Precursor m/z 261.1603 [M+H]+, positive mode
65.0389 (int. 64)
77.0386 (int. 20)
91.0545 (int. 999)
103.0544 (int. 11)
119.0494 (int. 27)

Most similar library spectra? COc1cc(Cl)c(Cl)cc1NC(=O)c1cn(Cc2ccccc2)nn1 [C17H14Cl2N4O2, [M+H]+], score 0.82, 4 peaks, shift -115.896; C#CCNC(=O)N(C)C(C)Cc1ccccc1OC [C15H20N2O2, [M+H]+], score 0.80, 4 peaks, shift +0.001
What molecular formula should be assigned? C15H20N2O2
What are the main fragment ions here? 91.0545 C7H7+; 65.0389 C5H5+
Elucidated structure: CC1CN(C(=O)C2Cc3ccccc3O2)CC(C)N1
MS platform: Bruker timsTOF Pro 2
CE: 60 eV
CCS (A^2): 163.5
